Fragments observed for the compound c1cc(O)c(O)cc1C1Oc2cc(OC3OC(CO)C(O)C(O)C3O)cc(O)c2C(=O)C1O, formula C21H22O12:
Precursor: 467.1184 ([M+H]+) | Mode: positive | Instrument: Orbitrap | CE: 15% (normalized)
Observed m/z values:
153.0177	11 "C7H5O4+"
195.0283	4 "C9H7O5+"
259.0600	10 "C14H11O5+"
287.0552	10 "C15H11O6+"
305.0656	100 "C15H13O7+"
